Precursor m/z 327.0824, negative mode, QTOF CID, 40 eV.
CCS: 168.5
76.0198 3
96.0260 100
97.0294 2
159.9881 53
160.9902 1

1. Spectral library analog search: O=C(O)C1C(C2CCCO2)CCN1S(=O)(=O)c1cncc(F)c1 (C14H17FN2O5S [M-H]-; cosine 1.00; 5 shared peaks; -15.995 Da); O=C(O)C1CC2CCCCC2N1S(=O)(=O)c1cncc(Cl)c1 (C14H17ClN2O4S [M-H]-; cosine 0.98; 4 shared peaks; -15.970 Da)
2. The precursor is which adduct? [M-H]-
3. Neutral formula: C14H17FN2O4S
4. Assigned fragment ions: 159.9881 C5H3FNO2S-; 96.0260 C5H3FN-
5. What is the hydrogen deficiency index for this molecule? 7
6. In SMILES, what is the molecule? C(=O)(O)C1CC2CCCCC2N1S(=O)(=O)c1cncc(F)c1
